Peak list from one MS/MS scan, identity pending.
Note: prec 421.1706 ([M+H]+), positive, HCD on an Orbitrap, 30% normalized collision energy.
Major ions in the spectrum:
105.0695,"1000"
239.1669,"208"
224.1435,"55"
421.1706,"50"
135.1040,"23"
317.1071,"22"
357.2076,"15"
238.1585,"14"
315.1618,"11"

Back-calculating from [M+H]+, 421.1706 - 1.0073 yields a neutral mass of 420.1633 Da.
Formula: C23H24N4O2S, +3.2 ppm, RDBE 14 (one of 83 candidates at 5 ppm).
Assigned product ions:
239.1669 C17H21N+, loss of C6H4N3O2S
224.1435 C16H18N+, loss of C7H7N3O2S
105.0695 C8H9+, loss of C15H16N4O2S
The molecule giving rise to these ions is c1ccc(CN(c2ccc(C(C)C)cc2)S(=O)(=O)c2cccn3cnnc23)c(C)c1 (C23H24N4O2S).
